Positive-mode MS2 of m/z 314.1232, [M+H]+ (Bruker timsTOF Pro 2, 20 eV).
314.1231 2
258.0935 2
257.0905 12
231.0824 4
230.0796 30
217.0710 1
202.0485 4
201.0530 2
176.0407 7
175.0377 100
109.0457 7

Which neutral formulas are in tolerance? C13H14F3N5O (+2.8 ppm), C15H20FNO3S (+3.6 ppm), C10H23N3O4S2 (+9.3 ppm); 36 CHNOPSFCl formulas within 10 ppm
Formula: C13H14F3N5O
To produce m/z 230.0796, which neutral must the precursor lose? C2H4N4
Annotated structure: Cn1nnnc1CNC1(c2cccc(OC(F)(F)F)c2)CC1
